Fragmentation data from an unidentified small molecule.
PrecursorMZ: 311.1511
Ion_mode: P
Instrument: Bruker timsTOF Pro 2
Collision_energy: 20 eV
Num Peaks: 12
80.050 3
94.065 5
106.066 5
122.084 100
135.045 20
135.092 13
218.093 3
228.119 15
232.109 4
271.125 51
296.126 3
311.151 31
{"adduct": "[M+H]+", "formula": "C17H18N4O2", "groups": "methoxy; secondary amine; benzene ring; pyridine", "name": "{[5-(4-methoxyphenyl)-1,2,4-oxadiazol-3-yl]methyl}[1-(pyridin-4-yl)ethyl]amine", "smiles": "COc1ccc(-c2nc(CNC(C)c3ccncc3)no2)cc1"}
